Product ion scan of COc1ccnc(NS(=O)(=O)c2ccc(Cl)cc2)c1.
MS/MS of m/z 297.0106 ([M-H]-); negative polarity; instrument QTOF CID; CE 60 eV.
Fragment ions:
[108.0334,100] <C5H4N2O->
[107.0256,64] <C5H3N2O->
[106.0176,38] <C5H2N2O->
[217.0182,37]
[65.9997,35]
[121.0401,34] <C6H5N2O->
[89.0151,25] <C5HN2->
[181.0398,19]
Ion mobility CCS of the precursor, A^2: 164.3
